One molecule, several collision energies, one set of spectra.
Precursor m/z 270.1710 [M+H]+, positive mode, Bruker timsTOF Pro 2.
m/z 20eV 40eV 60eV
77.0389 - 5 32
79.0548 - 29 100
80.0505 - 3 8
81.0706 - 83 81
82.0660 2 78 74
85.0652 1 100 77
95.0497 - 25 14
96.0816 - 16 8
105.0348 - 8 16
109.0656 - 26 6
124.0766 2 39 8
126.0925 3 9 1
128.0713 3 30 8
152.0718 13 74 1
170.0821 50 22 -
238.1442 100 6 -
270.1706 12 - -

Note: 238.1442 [C13H20NO3+] is the top peak at low CE, replaced by 79.0548 [C6H7+] once the energy is high.
{"fragments": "238.1442 C13H20NO3+, 170.0821 C8H12NO3+, 152.0718 C8H10NO2+, 128.0713 C6H10NO2+, 124.0766 C7H10NO+, 109.0656 C7H9O+, 105.0348 C7H5O+, 96.0816 C6H10N+", "formula": "C14H23NO4", "smiles": "COC1(CC(=O)N2CCC(CC(=O)O)CC2)CCC1"}
